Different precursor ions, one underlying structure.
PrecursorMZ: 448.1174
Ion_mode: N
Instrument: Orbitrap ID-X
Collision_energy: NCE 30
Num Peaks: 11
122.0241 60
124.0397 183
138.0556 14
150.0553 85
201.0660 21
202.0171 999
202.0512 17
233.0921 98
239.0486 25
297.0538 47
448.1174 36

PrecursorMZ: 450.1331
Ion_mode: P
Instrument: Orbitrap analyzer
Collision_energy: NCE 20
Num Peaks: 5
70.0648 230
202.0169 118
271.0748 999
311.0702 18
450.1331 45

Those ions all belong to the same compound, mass 449.1247 from 448.1174 as [M-H]-; 449.1258 from 450.1331 as [M+H]+.
1. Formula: C20H23N3O7S
2. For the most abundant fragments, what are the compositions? from the [M-H]- precursor, 233.0921 C12H13N2O3-; 202.0171 C7H8NO4S-; 150.0553 C8H8NO2-; 124.0397 C6H6NO2-; 122.0241 C6H4NO2-
3. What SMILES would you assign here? COC(=O)c1cc(S(=O)(=O)N2CCCC2C(=O)Nc2ccc3c(c2)OCCO3)cn1C
